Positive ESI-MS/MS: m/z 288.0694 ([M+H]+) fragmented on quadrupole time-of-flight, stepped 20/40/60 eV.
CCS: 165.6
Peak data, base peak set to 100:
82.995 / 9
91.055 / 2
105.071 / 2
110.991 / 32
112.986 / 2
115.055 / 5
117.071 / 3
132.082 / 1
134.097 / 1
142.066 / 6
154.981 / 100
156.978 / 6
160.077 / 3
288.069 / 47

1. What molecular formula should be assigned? C15H13NO3S
2. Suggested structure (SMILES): O=C(O)c1ccc(C(=O)N2CCc3ccccc3C2)s1
